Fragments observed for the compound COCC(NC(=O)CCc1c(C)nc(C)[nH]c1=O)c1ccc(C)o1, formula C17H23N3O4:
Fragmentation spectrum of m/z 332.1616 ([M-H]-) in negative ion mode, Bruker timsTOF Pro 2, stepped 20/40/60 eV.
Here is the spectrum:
122.0616/4 135.0571/5 149.0725/17 162.0440/9 177.0675/33 300.1355/14
332.1619/100
Ion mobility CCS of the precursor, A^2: 183.2
